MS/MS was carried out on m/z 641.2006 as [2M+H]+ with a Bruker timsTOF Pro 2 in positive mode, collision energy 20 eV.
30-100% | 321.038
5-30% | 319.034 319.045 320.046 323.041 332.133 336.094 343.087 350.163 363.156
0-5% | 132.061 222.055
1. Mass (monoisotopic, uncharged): 320.0972
2. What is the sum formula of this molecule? C16H14F2N2O3
3. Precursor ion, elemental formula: C32H29F4N4O6+
4. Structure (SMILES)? C(N)(=O)c1cccc(CNC(=O)COc2ccc(F)cc2F)c1
